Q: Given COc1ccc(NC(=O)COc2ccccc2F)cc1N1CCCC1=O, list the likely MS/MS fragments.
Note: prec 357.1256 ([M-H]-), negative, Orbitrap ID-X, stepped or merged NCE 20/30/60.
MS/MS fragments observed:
S 30-100% | 111.0244, 294.1001 [C17H14N2O3-], 309.1240 [C18H17N2O3-]
M 5-30% | 284.0952, 293.0920 [C17H13N2O3-], 299.1194 [C17H16FN2O2-], 337.1194 [C19H17N2O4-], 357.1253 [C19H18FN2O4-]
W 0-5% | 217.0601
